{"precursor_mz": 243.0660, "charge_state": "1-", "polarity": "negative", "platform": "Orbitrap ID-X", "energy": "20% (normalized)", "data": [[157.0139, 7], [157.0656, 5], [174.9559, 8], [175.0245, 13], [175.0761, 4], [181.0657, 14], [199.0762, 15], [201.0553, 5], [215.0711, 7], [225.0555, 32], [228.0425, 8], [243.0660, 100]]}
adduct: [M-H]-
candidate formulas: C14H12O4 (-1.2 ppm), C6H14ClFN4O3 (-2.3 ppm), C9H15F3O2S (-5.0 ppm); 11 CHNOPSFCl formulas within 5 ppm
formula: C14H12O4
precursor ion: C14H11O4-
name: Gnetol
smiles: Oc1cc(O)cc(C=Cc2c(O)cccc2O)c1
main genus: Gnetum
